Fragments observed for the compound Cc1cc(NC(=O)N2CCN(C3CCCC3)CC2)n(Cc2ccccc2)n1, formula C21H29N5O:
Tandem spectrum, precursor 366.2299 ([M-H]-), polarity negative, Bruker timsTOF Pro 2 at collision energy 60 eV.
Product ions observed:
abundant [30-100%]:
122.0358 [C5H4N3O-]
less abundant [5-30%]:
95.0486; 121.0282 [C5H3N3O-]; 212.0843 [C12H10N3O-]
low abundance [0-5%]:
117.0341; 221.1415
